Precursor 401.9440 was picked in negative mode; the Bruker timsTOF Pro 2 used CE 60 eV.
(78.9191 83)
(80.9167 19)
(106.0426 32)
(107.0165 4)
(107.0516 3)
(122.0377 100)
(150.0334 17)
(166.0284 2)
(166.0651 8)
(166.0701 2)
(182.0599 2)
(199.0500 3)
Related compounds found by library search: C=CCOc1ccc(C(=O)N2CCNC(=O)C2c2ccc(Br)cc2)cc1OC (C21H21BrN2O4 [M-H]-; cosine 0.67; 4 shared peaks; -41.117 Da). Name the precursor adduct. [M-H]-. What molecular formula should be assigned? C14H11BrFNO5S. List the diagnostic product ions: 78.9191 = bromide. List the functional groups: carboxylic acid; phenol; aniline nitrogen; sulfonamide; benzene ring; aryl fluoride; aryl bromide. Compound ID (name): 3-[(2-bromo-4-fluorophenyl)sulfamoyl]-2-hydroxy-5-methylbenzoic acid. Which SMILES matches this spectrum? Cc1cc(C(=O)O)c(O)c(S(=O)(=O)Nc2ccc(F)cc2Br)c1.
